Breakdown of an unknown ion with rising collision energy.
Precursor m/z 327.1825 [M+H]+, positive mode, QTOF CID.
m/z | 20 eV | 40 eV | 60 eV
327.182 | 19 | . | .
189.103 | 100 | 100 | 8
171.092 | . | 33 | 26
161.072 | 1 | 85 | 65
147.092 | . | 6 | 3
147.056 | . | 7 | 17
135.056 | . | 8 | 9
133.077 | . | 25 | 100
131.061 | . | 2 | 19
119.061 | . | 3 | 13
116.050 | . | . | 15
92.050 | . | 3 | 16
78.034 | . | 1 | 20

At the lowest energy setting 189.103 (C11H13N2O+) is the base peak; at the highest, 133.077 (C8H9N2+) is.
FRAGMENTS: 189.103 C11H13N2O+, 171.092 C11H11N2+, 161.072 C9H9N2O+, 147.056 C8H7N2O+, 133.077 C8H9N2+, 131.061 C8H7N2+, 119.061 C7H7N2+, 116.050 C8H6N+
FORMULA: C18H22N4O2
SMILES: COc1ncc(C)cc1NC(=O)c1cccnc1N1CCCCC1
